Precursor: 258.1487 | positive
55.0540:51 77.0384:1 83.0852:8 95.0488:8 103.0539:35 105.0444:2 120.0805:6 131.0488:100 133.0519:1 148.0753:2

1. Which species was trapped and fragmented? [M+H]+
2. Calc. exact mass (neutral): 257.1416
3. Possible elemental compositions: C16H19NO2 (-0.6 ppm), C6H17F2N7O2 (+1.0 ppm), C7H21FN5O2P (-1.0 ppm), C9H19N7S (-3.3 ppm), C11H19F4NO (+4.5 ppm); 8 CHNOPSFCl formulas within 5 ppm
4. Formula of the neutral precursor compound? C16H19NO2
5. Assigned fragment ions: 131.0488 C9H7O+, 120.0805 C8H10N+, 103.0539 C8H7+, 95.0488 C6H7O+, 83.0852 C6H11+, 55.0540 C4H7+
6. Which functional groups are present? amide; benzene ring; furan
7. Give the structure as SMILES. CC1(C)CC(C(=O)NCc2coc3ccccc23)C1
8. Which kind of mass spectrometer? Orbitrap ID-X
9. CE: 60% (normalized)
